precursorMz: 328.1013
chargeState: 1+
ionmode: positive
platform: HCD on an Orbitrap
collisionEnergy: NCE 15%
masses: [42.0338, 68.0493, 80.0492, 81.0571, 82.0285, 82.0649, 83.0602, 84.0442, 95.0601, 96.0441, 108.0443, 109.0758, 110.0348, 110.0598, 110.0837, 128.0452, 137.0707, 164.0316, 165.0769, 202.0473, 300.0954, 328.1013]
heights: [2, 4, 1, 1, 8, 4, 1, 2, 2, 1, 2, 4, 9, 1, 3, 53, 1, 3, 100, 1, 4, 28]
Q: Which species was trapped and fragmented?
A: [M+H]+
Q: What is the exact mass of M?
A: 327.0943
Q: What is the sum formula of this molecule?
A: C13H12F3N5O2
Q: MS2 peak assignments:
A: 165.0769 C7H9N4O+; 110.0348 C4H4N3O+; 82.0285 C4H4NO+; 68.0493 C4H6N+
Q: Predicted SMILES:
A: Cn1cc(C(=O)N2CC(Oc3ccnc(C(F)(F)F)c3)C2)nn1
